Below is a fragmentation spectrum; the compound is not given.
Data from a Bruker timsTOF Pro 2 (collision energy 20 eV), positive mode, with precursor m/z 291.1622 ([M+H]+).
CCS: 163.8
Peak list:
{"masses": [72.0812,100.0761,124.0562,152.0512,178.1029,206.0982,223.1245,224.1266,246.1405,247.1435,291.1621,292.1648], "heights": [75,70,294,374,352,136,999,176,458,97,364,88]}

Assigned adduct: [M+H]+. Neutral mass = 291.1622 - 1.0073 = 290.1549 Da.
10 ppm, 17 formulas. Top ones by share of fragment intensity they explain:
C15H19FN4O +2.2 ppm, 88%
C13H24FN2O2P -3.5 ppm, 26%
C8H16F2N10 +7.5 ppm, 23%
Note: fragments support C15H19FN4O best. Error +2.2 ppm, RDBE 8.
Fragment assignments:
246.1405 C14H17FN3+, loss of formamide (or NH3 + CO) (CH3NO)
223.1245 C12H16FN2O+, loss of C3H4N2
178.1029 C11H13FN+, loss of C4H7N3O
152.0512 C8H7FNO+, loss of C7H13N3
124.0562 C7H7FN+, loss of C8H13N3O
Substructures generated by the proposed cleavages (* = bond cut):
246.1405 *C(NC(C)C(C)n1cccn1)c1ccc(F)cc1
223.1245 *C(C)C(C)NC(C(N)=O)c1ccc(F)cc1
178.1029 *C(NC(C)C(*)C)c1ccc(F)cc1
152.0512 *C(C(N)=O)c1ccc(F)cc1
It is 2-(4-fluorophenyl)-2-{[3-(1H-pyrazol-1-yl)butan-2-yl]amino}acetamide, C15H19FN4O; SMILES string CC(NC(C(N)=O)c1ccc(F)cc1)C(C)n1cccn1.
